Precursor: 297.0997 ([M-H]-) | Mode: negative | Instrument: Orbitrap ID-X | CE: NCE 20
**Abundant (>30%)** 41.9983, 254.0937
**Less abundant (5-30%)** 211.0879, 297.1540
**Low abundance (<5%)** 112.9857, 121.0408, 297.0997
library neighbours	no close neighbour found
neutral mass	298.1066
formula	C15H14N4O3
precursor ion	C15H13N4O3-
fragments	254.0937 C14H12N3O2-, 211.0879 C13H11N2O-, 41.9983 CNO-
smiles	NC(=O)c1cccc(C(=O)NC(C(N)=O)c2ccccc2)n1
